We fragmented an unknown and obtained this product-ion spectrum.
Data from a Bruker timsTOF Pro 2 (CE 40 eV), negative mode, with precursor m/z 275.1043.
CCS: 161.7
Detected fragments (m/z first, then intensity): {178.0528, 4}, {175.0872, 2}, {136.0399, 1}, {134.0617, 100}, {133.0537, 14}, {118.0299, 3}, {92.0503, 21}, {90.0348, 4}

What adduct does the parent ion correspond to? [M-H]-
Identify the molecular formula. C14H16N2O4
Identify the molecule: [(prop-2-en-1-yl)carbamoyl]methyl 3-acetamidobenzoate
Tentative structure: C=CCNC(=O)COC(=O)c1cccc(NC(C)=O)c1
